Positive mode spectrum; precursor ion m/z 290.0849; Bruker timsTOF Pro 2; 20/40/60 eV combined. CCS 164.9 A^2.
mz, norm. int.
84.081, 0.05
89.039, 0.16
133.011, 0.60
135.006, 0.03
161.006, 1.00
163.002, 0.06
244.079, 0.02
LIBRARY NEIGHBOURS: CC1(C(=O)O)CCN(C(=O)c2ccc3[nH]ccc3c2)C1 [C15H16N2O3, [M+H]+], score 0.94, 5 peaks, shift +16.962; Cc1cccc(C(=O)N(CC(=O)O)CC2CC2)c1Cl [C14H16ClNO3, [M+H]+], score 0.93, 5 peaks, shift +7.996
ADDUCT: [M+H]+
FORMULA: C15H15NO3S
FRAGMENTS: 161.006 C9H5OS+; 133.011 C8H5S+; 84.081 C5H10N+
SMILES: O=C(NC1(C(=O)O)CCCC1)c1ccc2sccc2c1
